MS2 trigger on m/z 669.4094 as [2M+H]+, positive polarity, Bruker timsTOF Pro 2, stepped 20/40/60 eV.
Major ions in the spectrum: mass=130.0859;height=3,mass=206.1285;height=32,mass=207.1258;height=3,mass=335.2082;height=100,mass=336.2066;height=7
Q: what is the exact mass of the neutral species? 334.2005
Which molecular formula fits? C17H26N4O3
Give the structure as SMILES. Cn1cc(NC(=O)N2CCC(C)(C(=O)O)C2)c(C2CCCCC2)n1
